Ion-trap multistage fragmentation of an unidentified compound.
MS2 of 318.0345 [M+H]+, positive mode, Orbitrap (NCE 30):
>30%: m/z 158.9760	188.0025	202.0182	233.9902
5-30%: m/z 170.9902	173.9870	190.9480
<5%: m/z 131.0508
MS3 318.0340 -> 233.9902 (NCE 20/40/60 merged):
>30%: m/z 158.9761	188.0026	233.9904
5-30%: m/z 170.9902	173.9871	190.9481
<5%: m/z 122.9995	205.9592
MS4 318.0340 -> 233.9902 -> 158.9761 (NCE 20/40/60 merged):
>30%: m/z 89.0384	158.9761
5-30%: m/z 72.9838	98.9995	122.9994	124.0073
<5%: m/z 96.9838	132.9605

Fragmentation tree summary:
C11H14Cl2N5S+ -(C2H4N4)-> C9H10Cl2NS+ -(C2H5NS)-> C7H5Cl2+
1. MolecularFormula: C11H13Cl2N5S
2. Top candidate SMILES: Cn1nnnc1SCCNCc1c(Cl)cccc1Cl
